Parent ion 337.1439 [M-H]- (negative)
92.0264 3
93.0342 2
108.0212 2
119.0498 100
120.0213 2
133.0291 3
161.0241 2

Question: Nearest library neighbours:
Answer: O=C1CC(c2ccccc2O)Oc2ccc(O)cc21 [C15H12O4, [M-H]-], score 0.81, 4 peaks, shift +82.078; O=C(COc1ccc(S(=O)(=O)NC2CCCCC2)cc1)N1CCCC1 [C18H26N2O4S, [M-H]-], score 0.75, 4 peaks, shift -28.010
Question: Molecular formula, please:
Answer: C21H22O4
Question: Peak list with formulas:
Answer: 119.0498 C8H7O-
Question: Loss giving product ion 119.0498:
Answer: C13H14O3
Question: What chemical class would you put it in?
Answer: Phenylpropanoids and polyketides > Flavonoids > Flavans
Question: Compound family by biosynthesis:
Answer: Shikimates and Phenylpropanoids; Flavonoids; Flavanones
Question: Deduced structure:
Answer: COc1cc2c(cc1CC=C(C)C)C(=O)CC(c1ccc(O)cc1)O2
Question: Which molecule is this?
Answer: Bavachinin
Question: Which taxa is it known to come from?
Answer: Cullen corylifolium
Question: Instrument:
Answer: Orbitrap ID-X
Question: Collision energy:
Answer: 60% (normalized)
